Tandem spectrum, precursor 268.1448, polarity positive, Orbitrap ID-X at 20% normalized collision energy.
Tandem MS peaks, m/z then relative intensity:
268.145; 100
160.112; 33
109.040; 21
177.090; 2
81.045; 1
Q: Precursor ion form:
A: [M+H]+
Q: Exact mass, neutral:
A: 267.1372
Q: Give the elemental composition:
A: C16H17N3O
Q: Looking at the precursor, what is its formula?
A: C16H18N3O+
Q: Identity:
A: 4-(3-benzylpyrrolidine-1-carbonyl)pyridazine
Q: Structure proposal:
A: O=C(c1ccnnc1)N1CCC(Cc2ccccc2)C1
